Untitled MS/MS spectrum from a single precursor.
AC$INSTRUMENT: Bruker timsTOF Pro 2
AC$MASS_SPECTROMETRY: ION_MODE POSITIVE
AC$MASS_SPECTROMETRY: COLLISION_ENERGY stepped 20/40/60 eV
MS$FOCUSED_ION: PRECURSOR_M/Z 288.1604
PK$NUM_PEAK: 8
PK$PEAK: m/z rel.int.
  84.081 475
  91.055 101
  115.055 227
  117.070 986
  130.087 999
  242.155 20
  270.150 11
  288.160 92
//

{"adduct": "[M+H]+", "neutral_mass": "287.1521", "precursor_ion": "C17H22NO3+", "formula": "C17H21NO3", "groups": "carboxylic acid; amide; benzene ring; piperidine", "smiles": "O=C(O)C1CCCCN1C(=O)CC1CCc2ccccc21"}
